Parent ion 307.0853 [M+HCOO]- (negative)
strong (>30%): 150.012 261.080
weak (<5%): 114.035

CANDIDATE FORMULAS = C14H15ClN2O (-0.7 ppm), C6H17Cl2FN6 (-1.8 ppm), C11H15FO6 (+7.0 ppm), C7H14N6O3S (+8.7 ppm), C8H17ClF2N2O3 (-9.5 ppm); 26 CHNOPSFCl formulas within 10 ppm
FORMULA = C14H15ClN2O
NEUTRAL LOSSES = CH2O2 (formic acid from the adduct) to 261.080
SMILES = O=C(NCCn1ccc2cc(Cl)ccc21)C1CC1
INSTRUMENT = Bruker timsTOF Pro 2
COLLISION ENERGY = 20/40/60 eV combined
CCS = 184.6
